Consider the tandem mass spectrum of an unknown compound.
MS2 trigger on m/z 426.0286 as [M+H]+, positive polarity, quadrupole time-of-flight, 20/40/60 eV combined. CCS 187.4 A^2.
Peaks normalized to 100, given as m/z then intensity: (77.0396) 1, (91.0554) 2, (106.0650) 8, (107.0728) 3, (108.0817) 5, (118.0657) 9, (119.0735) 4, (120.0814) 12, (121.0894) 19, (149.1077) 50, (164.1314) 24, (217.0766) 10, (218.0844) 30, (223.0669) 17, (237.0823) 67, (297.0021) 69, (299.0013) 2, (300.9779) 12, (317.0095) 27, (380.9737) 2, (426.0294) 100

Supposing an [M+H]+ ion, M works out to 426.0286 - 1.0073 = 425.0213 Da.
Allowing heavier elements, C17H17BrFN3O2S fits at +1.0 ppm (RDBE 10).
Annotated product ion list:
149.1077 C9H13N2+, loss of C8H5BrFNO2S
119.0735 C8H9N+, loss of C9H9BrFN2O2S
118.0657 C8H8N+, loss of C9H10BrFN2O2S
107.0728 C7H9N+, loss of C10H9BrFN2O2S
106.0650 C7H8N+, loss of C10H10BrFN2O2S
Fragment-to-structure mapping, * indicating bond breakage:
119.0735 *Cc1cc(C)ccc1N*
118.0657 *Cc1cc(C)ccc1N*
107.0728 *Nc1ccc(C)cc1*
106.0650 *Nc1ccc(C)cc1*
Which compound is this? 5-bromo-4-cyano-N-{2-[(dimethylamino)methyl]-4-methylphenyl}-2-fluorobenzene-1-sulfonamide, C17H17BrFN3O2S, SMILES Cc1ccc(NS(=O)(=O)c2cc(Br)c(C#N)cc2F)c(CN(C)C)c1.
